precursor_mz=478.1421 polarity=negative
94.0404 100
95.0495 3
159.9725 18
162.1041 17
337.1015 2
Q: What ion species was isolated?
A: [M+HCOO]-
Q: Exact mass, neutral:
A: 433.1436
Q: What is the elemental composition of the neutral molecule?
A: C21H25Cl2N5O
Q: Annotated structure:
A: O=C(NC1CCCN(c2ccc(Cl)cc2Cl)C1)C1CCN(c2cnccn2)CC1
Q: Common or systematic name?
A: N-[1-(2,4-dichlorophenyl)piperidin-3-yl]-1-(pyrazin-2-yl)piperidine-4-carboxamide
Q: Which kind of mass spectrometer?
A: Bruker timsTOF Pro 2
Q: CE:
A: 60 eV
Q: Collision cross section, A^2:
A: 232.3
